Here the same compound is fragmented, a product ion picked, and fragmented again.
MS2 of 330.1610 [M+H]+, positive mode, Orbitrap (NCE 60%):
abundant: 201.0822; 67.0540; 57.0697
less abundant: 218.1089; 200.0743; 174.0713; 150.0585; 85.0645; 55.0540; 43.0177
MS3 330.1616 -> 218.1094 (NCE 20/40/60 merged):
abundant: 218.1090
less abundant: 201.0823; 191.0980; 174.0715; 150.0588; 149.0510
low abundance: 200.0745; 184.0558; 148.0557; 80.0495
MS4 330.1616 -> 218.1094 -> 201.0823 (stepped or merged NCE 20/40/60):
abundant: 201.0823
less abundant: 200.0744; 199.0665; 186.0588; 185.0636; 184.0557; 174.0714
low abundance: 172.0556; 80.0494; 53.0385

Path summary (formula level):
C18H21FN3O2+ -(C6H8O2)-> C12H13FN3+ -(H3N)-> C12H10FN2+
1. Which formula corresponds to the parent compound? C18H20FN3O2
2. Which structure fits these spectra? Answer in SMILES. C1CCc2c1c(NC(=O)C1CCOCC1)nn2-c1ccc(F)cc1
